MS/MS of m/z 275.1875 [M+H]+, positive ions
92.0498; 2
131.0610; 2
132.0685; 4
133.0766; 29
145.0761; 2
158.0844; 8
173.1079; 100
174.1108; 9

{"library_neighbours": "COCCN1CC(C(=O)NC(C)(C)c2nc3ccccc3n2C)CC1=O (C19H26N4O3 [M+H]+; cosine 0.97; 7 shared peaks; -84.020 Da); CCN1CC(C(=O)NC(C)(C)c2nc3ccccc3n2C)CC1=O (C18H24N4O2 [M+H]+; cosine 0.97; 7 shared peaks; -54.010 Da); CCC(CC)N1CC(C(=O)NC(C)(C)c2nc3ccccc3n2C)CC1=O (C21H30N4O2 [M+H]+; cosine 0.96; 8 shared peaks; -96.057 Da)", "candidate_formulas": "C13H27N2O2P (-2.9 ppm), C15H22N4O (+3.1 ppm), C14H27ClN2O (-3.5 ppm), C12H26N4OS (-9.2 ppm); 9 CHNOPSFCl formulas within 10 ppm", "formula": "C15H22N4O", "smiles": "CN(C)CC(=O)NC(C)(C)c1nc2ccccc2n1C", "name": "2-(dimethylamino)-N-[2-(1-methyl-1H-1,3-benzodiazol-2-yl)propan-2-yl]acetamide", "instrument": "Bruker timsTOF Pro 2", "collision_energy": "40 eV", "ccs": "166.5"}
